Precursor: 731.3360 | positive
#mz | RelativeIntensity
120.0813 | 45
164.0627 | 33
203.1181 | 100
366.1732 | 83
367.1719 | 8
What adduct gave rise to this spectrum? [2M+H]+
Formula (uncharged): C20H20FN5O
Give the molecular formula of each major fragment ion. 203.1181 C12H15N2O+, 120.0813 C8H10N+
Any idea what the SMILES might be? CC(Nc1ncnc2c(F)cccc12)c1ccc(NC(=O)NC2CC2)cc1
Instrument: Bruker timsTOF Pro 2
Which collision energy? stepped 20/40/60 eV
CCS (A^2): 254.9
